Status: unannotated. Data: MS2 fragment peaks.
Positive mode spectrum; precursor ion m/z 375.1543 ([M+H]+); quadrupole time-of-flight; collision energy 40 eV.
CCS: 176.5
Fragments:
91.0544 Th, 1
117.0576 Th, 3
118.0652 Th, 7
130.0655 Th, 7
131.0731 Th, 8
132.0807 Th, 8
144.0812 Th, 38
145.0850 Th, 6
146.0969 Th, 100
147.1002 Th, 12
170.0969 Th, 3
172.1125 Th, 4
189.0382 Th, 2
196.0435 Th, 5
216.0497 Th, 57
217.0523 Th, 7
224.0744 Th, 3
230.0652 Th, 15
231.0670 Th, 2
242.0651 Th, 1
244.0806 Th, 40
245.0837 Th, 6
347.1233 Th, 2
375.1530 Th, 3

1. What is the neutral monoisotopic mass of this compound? 374.1467
2. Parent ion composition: C18H18F3N6+
3. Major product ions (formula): 244.0806 C9H9F3N5+, 216.0497 C7H5F3N5+, 146.0969 C10H12N+
4. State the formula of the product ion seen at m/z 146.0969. C10H12N+
5. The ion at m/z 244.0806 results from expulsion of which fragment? C9H9N
6. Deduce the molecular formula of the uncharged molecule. C18H17F3N6
7. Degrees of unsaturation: 12
8. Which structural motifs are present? aniline nitrogen, benzene ring, imidazole, pyrimidine, trifluoromethyl
9. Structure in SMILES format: FC(F)(F)c1nc(N2CCCN3c4ccccc4CC3C2)c2nc[nH]c2n1
